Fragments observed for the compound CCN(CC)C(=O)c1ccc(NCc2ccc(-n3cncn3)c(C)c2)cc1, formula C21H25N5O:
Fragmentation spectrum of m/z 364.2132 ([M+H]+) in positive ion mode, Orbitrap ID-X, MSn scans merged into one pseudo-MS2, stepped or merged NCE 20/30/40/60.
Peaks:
- +++ > 30 %: 172.0870 118.0651 145.0760
- ++ 5–30 %: 291.1241 91.0542 117.0572 65.0385 89.0385 364.2125
- + ≤ 5 %: 90.0463 231.1129 72.0443
